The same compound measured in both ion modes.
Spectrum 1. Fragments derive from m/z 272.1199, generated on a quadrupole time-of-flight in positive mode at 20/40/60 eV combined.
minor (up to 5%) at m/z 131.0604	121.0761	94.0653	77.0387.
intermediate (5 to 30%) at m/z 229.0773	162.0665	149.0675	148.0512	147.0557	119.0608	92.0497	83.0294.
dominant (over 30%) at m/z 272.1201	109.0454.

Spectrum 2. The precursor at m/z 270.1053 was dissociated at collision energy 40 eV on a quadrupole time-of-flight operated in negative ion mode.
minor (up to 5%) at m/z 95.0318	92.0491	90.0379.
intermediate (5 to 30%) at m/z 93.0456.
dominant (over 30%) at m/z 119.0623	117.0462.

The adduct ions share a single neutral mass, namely 271.1126 from 272.1199 as [M+H]+; 271.1126 from 270.1053 as [M-H]-.
Formula: C15H14FN3O
Fragments: from the [M+H]+ precursor, 162.0665 C8H8N3O+; 148.0512 C7H6N3O+; 147.0557 C8H7N2O+; 119.0608 C7H7N2+; 109.0454 C7H6F+
Smiles: O=C(NCc1ccc(F)cc1)c1cncnc1C1CC1
